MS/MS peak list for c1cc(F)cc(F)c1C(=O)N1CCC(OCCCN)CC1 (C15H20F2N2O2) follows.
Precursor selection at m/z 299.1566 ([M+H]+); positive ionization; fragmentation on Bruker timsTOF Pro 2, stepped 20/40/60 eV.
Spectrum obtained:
#Mass, RelativeIntensity, annotation
113.0207, 0.21, C6H3F2+
141.0156, 1.00, C7H3F2O+
170.0415, 0.02, C8H6F2NO+
224.0887, 0.22, C12H12F2NO+
299.1571, 0.32, C15H21F2N2O2+
CCS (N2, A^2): 163.9
